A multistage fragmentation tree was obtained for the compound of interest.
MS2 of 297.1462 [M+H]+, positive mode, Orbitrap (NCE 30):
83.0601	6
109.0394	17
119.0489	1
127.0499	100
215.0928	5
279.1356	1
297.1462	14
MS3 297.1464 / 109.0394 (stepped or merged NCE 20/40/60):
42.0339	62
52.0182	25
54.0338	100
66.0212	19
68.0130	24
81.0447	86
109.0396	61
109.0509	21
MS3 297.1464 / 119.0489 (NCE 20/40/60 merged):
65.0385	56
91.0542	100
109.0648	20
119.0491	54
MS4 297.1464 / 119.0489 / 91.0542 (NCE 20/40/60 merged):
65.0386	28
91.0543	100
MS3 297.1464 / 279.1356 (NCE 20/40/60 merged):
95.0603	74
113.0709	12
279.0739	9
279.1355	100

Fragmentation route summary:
C15H17N6O+, minus C10H12N4 gives C5H5N2O+
C15H17N6O+, minus H2O gives C15H15N6+
Formula	C15H16N6O
Smiles	Cc1cc(C)n(-c2ccc(NC(=O)c3cn(C)cn3)cn2)n1
